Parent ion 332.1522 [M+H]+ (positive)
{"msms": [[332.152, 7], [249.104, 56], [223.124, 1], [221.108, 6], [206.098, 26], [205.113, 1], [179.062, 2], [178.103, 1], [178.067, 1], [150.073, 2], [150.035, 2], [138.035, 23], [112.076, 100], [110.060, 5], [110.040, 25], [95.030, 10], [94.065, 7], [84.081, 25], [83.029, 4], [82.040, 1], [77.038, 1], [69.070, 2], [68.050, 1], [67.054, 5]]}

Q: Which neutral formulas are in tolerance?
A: C16H18FN5O2 (+1.4 ppm), C9H26N5O4PS (+1.8 ppm), C13H19F2N5O3 (-2.0 ppm), C11H27ClN3O4P (+6.5 ppm); 44 CHNOPSFCl formulas within 10 ppm
Q: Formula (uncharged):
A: C16H18FN5O2
Q: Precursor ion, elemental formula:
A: C16H19FN5O2+
Q: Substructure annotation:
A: amide; urea; benzene ring; piperidine; pyrazole; aryl fluoride
Q: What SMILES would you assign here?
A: O=C(Nc1cccc(F)c1)C1CCN(C(=O)Nc2cn[nH]c2)CC1
Q: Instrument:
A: Bruker timsTOF Pro 2
Q: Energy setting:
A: 20/40/60 eV combined
Q: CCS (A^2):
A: 180.1
